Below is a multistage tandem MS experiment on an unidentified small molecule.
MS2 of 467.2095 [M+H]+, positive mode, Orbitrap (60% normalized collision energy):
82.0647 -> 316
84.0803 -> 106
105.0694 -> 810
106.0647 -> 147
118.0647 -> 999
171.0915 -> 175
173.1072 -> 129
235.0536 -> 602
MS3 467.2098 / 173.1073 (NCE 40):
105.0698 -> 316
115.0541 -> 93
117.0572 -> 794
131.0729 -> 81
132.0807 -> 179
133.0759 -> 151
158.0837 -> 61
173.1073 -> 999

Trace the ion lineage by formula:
C25H31N4O3S+, minus C14H18N2O3S gives C11H13N2+
formula	C25H30N4O3S
name	1-[(3,5-dimethyl-1-phenyl-1H-pyrazol-4-yl)sulfonyl]-N-(2-phenylethyl)piperidine-4-carboxamide
smiles	Cc1nn(-c2ccccc2)c(C)c1S(=O)(=O)N1CCC(C(=O)NCCc2ccccc2)CC1
